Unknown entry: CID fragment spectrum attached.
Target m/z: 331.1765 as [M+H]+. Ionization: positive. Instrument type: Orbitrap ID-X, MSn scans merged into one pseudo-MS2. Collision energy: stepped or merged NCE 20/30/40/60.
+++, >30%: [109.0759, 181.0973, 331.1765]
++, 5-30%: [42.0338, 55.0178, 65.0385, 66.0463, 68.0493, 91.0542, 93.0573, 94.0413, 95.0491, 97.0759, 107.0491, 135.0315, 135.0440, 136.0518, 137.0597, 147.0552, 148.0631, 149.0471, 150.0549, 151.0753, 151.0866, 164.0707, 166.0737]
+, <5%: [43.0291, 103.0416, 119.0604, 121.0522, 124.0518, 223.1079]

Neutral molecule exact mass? 330.1692
Can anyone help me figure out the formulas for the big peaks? 181.0973 C9H13N2O2+, 166.0737 C8H10N2O2+, 151.0866 C8H11N2O+, 147.0552 C8H7N2O+, 137.0597 C8H9O2+, 136.0518 C8H8O2+, 109.0759 C6H9N2+, 42.0338 C2H4N+
What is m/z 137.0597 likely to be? C8H9O2+
Provide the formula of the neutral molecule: C17H22N4O3
Rings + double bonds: 9
Please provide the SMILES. COc1cccc(C=NNC(=O)CCc2c(C)n[nH]c2C)c1OC
